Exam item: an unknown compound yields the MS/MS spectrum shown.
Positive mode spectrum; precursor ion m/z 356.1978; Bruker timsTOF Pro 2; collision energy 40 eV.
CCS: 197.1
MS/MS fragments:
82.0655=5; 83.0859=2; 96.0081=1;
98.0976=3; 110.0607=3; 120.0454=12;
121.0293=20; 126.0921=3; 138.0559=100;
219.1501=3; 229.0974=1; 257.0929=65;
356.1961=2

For [M+H]+ the neutral molecule weighs 356.1978 - 1.0073 = 355.1905.
Got 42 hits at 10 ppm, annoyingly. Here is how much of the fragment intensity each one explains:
C20H25N3O3 +2.6 ppm, 100%
C15H26ClN7O +5.0 ppm, 100%
C14H26N7O2P +5.5 ppm, 100%
C13H22FN9O2 +7.0 ppm, 100%
Rather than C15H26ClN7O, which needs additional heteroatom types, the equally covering C20H25N3O3 is selected (+2.6 ppm, RDBE 10).
How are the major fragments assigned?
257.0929 C14H13N2O3+, loss of C6H13N
138.0559 C7H8NO2+, loss of C13H18N2O
121.0293 C7H5O2+, loss of C13H21N3O
120.0454 C7H6NO+, loss of C13H20N2O2
82.0655 C5H8N+, loss of C15H18N2O3
What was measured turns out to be CC(C)c1ocnc1C(=O)Nc1ccc(C(=O)N2CCCCC2C)cc1, i.e. C20H25N3O3.
